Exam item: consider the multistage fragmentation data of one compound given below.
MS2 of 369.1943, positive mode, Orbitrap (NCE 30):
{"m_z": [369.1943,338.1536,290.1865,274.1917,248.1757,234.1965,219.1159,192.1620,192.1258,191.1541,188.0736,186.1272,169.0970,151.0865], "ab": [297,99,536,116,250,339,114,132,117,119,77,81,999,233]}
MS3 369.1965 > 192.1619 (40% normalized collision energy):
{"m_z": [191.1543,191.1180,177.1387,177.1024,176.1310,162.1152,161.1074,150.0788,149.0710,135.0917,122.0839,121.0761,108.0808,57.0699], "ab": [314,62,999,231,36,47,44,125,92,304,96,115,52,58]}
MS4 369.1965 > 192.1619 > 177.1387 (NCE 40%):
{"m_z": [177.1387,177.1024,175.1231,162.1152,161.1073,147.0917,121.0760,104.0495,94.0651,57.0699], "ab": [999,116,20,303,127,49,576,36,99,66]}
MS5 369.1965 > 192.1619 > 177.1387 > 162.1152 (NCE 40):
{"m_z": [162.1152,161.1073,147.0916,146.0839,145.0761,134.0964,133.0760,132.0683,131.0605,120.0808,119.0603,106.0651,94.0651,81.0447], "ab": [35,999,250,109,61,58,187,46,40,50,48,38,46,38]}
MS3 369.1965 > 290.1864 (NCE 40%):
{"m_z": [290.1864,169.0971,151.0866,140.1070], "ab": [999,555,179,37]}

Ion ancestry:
C17H29N4O3S+ -(CH5NOS)-> C16H24N3O2+
ADDUCT: [M+H]+
FORMULA: C17H28N4O3S
SMILES: CN=S1(=O)CCC2(CC1)CN(C(=O)c1nc[nH]c1C(C)(C)C)CCO2
